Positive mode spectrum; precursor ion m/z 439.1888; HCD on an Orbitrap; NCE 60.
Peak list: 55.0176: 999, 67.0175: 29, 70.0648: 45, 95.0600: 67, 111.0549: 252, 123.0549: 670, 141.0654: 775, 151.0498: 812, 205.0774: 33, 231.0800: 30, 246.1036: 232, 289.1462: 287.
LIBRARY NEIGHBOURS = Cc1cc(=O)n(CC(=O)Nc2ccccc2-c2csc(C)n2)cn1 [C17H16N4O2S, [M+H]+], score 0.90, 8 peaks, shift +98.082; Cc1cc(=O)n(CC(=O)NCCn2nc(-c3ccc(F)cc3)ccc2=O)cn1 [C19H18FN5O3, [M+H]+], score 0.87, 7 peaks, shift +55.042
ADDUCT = [M+H]+
NEUTRAL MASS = 438.1816
FORMULA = C22H23FN6O3
FRAGMENTS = 289.1462 C15H18FN4O+, 246.1036 C13H13FN3O+, 151.0498 C7H7N2O2+, 123.0549 C6H7N2O+, 111.0549 C5H7N2O+, 95.0600 C5H7N2+, 70.0648 C4H8N+, 55.0176 C3H3O+
RDBE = 14
GROUPS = amide, methoxy, benzene ring, piperazine, pyrimidine, aryl fluoride
SMILES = c1(=O)cc(C)ncn1CC(=O)N1CCN(c2ncnc(-c3ccc(OC)cc3)c2F)CC1
